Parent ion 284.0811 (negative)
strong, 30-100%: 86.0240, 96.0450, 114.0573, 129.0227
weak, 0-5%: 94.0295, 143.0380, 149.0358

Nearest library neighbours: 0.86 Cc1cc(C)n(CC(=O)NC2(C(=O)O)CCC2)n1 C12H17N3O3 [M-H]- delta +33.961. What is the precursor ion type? [M-H]-. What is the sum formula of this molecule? C12H16ClN3O3. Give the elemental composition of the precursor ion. C12H15ClN3O3-. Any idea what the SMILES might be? Cc1nn(CC(=O)NC2(C(=O)O)CCC2)c(C)c1Cl. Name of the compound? 1-[2-(4-chloro-3,5-dimethyl-1H-pyrazol-1-yl)acetamido]cyclobutane-1-carboxylic acid. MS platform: Bruker timsTOF Pro 2. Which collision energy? 60 eV. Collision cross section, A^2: 170.3.
